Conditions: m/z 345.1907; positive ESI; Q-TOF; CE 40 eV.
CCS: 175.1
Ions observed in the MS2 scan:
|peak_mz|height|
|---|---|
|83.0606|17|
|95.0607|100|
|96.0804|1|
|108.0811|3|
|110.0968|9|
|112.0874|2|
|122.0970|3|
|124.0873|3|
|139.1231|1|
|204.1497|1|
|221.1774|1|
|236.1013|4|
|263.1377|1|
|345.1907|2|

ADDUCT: [M+H]+
FRAGMENTS: 236.1013 C9H13F3N3O+; 110.0968 C7H12N+; 108.0811 C7H10N+; 95.0607 C5H7N2+; 83.0606 C4H7N2+
FORMULA: C16H23F3N4O
GROUPS: amide, secondary amine, piperidine, imidazole, trifluoromethyl
SMILES: Cn1ccnc1CN(C(=O)CCC(F)(F)F)C1CC12CCNCC2
NAME: N-{6-azaspiro[2.5]octan-1-yl}-4,4,4-trifluoro-N-[(1-methyl-1H-imidazol-2-yl)methyl]butanamide
